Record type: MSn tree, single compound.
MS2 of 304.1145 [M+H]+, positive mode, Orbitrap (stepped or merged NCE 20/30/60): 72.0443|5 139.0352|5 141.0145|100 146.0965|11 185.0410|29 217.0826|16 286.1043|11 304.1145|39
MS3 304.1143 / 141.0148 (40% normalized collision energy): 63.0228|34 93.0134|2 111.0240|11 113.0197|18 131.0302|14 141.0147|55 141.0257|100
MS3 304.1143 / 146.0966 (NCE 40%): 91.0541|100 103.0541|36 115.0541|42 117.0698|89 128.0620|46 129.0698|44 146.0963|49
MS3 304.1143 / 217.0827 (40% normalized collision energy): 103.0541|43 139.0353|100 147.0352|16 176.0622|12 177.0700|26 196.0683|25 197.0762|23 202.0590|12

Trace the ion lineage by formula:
C17H16F2NO2+, minus C10H13NO gives C7H3F2O+
C17H16F2NO2+, minus C7H4F2O2 gives C10H12N+
formula: C17H15F2NO2
smiles: O=C(c1c(F)cccc1F)N1CCOC(c2ccccc2)C1
